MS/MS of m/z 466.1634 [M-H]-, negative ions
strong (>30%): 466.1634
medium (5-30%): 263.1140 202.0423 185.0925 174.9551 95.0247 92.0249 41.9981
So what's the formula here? C24H26ClN5O3
Which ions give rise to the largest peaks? 263.1140 C12H15N4O3-, 202.0423 C12H9ClN-, 185.0925 C8H13N2O3-
What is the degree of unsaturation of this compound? 14
Can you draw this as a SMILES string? O=C(CCCCCCNC(=O)c1cnc(N(c2ccccc2)c2ccccc2Cl)nc1)NO
Compound: Citarinostat
Instrument: Orbitrap ID-X
Which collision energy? merged NCE 20/30/60
